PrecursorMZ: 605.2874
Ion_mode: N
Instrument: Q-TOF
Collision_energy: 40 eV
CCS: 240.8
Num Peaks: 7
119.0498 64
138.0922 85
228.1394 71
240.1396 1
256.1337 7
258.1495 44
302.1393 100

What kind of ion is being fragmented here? [2M-H]-. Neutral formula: C17H21NO4. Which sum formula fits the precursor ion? C34H41N2O8-. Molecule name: 5-[({bicyclo[4.1.0]heptan-7-yl}formamido)methyl]-2-methoxybenzoic acid. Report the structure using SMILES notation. COc1ccc(CNC(=O)C2C3CCCCC32)cc1C(=O)O.
